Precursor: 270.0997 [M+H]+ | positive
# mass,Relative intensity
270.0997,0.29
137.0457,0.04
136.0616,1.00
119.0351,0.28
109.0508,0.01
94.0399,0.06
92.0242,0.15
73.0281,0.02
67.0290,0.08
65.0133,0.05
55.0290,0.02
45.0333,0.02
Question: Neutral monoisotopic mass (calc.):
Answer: 269.0924
Question: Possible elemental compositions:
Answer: C10H12FN5O3 (0.0 ppm), C11H16N3O3P (-1.9 ppm), C7H13F2N5O4 (-4.2 ppm), C13H11N5O2 (+4.3 ppm), C9H16FNO7 (+5.0 ppm); 10 CHNOPSFCl formulas within 5 ppm
Question: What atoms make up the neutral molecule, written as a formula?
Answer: C10H12FN5O3
Question: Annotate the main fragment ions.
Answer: 136.0616 C5H6N5+; 119.0351 C5H3N4+
Question: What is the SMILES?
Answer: Nc1ncnc2c1ncn2C1OC(CO)C(O)C1F
Question: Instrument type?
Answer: Orbitrap ID-X, MSn scans merged into one pseudo-MS2
Question: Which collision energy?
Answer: stepped or merged NCE 20/30/40/60
